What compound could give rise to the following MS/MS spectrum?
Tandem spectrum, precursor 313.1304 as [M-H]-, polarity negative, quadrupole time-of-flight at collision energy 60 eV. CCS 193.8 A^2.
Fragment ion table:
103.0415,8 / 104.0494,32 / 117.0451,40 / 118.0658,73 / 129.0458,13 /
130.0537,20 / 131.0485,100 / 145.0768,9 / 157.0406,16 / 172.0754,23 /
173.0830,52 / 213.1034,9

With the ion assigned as [M-H]-, the free molecule has mass 313.1304 + 1.0073 = 314.1377.
Accurate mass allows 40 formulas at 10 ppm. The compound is C16H18N4O3 (-0.7 ppm, 10 rings plus double bonds).
How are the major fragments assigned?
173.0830 C9H9N4-, loss of C7H8O3
172.0754 C11H10NO-, loss of C5H7N3O2
131.0485 C9H7O-, loss of C7H10N4O2
129.0458 C8H5N2-, loss of C8H12N2O3
118.0658 C8H8N-, loss of C8H9N3O3
104.0494 C7H6N-, loss of C9H11N3O3
Which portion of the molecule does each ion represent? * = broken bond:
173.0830 *Nc1ccc(-c2nc(C)n[nH]2)cc1
Confirmed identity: rac-(1R,3S)-3-{[4-(3-methyl-1H-1,2,4-triazol-5-yl)phenyl]carbamoyl}cyclopentane-1-carboxylic acid, C16H18N4O3, Cc1n[nH]c(-c2ccc(NC(=O)C3CCC(C(=O)O)C3)cc2)n1
